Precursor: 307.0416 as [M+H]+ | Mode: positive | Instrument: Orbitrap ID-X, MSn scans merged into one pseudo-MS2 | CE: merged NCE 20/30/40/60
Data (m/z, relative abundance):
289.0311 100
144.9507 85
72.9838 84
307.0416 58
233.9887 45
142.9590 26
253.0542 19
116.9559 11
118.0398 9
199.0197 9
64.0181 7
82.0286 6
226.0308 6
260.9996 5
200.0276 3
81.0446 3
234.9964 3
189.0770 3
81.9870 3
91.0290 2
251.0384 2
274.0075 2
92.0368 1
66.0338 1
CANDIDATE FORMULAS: C13H11ClN4OS (+0.4 ppm), C9HF3N10 (+1.8 ppm), C18H10O3S (-2.4 ppm), C10H9ClF2N4O3 (+3.9 ppm); 39 CHNOPSFCl formulas within 5 ppm
FORMULA: C13H11ClN4OS
NAME: 5-CHLORO-N-{2-ETHYL-[1,2,4]TRIAZOLO[1,5-A]PYRIDIN-8-YL}THIOPHENE-2-CARBOXAMIDE
SMILES: CCc1nc2c(NC(=O)c3ccc(Cl)s3)cccn2n1
